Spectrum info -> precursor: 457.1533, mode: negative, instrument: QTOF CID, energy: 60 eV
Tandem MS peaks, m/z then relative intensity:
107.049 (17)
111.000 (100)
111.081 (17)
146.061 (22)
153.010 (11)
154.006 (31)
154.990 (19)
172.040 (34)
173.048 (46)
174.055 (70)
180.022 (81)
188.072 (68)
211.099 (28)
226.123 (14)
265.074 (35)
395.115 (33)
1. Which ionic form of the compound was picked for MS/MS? [M+HCOO]-
2. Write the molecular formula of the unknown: C23H25ClN2O3
3. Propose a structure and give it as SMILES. COc1cccc(C2(NC(=O)C3CCCN(C(=O)c4ccc(Cl)cc4)C3)CC2)c1
